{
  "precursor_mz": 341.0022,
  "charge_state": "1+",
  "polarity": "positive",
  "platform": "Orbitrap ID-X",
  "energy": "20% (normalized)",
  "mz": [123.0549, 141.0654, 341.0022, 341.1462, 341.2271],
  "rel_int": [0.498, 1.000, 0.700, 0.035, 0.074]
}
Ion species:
[M+H]+
Exact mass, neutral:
339.9952
Possible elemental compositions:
C13H10Cl2N4OS (-0.9 ppm), C11H6ClFN6O2S (+1.1 ppm), C18H9ClO3S (-3.4 ppm), C15H3F2N4O2P (-3.7 ppm), C10H11Cl2FN4O2S (-4.3 ppm); 68 CHNOPSFCl formulas within 5 ppm
What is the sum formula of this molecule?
C13H10Cl2N4OS
Translate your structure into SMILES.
Cc1cc(C(=O)Nc2nc3c(Cl)c(Cl)ccc3s2)nn1C
